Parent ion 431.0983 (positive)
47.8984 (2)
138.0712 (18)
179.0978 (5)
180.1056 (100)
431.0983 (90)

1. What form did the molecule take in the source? [M+H]+
2. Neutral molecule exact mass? 430.0918
3. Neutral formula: C22H20ClFN2O2S
4. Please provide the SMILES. O=S(=O)(c1ccc(-c2ccc(Cl)cc2)cc1)N1CCN(c2ccccc2F)CC1
5. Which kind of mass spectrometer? Orbitrap ID-X
6. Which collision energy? NCE 20
